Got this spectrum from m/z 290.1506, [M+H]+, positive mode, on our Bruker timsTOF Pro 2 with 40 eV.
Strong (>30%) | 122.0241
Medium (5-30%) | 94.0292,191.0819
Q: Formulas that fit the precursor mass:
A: C10H22F3N3OS (-0.8 ppm), C15H19N3O3 (+2.4 ppm), C10H19F4N3O2 (+6.9 ppm), C15H22ClF2N (+8.4 ppm); 19 CHNOPSFCl formulas within 10 ppm
Q: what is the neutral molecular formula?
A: C15H19N3O3
Q: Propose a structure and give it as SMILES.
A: NC(=O)C1CCCN1C(=O)c1ccnc(OC2CCC2)c1
